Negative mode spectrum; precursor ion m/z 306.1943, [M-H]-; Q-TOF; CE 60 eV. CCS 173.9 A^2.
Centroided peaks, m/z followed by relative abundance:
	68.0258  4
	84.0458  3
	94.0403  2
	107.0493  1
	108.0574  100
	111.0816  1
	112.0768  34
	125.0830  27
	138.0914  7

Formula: C15H25N5O2
Rdbe: 6
Groups: amide
Smiles: CCC(NC(=O)CC(C)NC(=O)C1CCCC1)c1nnc[nH]1
